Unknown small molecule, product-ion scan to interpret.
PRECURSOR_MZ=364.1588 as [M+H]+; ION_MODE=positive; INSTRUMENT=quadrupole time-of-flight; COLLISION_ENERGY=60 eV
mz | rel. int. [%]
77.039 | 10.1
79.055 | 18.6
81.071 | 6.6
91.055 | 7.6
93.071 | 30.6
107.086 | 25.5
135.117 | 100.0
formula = C19H25NO4S
smiles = CS(=O)(=O)c1ccc(OCC(=O)NC23CC4CC(CC(C4)C2)C3)cc1
